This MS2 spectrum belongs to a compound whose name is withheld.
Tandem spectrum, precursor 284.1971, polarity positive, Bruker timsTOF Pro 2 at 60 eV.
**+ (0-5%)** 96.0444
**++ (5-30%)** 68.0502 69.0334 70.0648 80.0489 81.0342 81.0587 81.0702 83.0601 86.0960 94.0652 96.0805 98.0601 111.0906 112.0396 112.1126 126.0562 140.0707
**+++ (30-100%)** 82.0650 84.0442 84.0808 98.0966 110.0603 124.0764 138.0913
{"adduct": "[M+H]+", "formula": "C14H25N3O3", "smiles": "CC(C)(O)CN1CCCN(C(=O)C2CNC(=O)C2)CC1"}
